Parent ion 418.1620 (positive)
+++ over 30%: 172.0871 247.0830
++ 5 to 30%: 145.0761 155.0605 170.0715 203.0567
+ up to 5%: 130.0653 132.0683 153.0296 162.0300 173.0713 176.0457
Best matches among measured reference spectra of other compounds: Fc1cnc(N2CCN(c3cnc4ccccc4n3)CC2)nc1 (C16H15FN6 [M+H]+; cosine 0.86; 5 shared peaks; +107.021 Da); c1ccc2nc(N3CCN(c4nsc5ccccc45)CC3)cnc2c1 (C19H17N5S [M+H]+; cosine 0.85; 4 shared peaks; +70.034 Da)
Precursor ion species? [M+H]+
MONOISOTOPIC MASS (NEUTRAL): 417.1549
Neutral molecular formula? C21H19N7O3
Functional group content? amide; pyridine; morpholine
Identify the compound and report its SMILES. Nc1ccc(-c2cccc(C(=O)Nc3cnc4nc(N5CCOCC5)oc4c3)n2)cn1
Instrument: Orbitrap ID-X
Collision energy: NCE 60
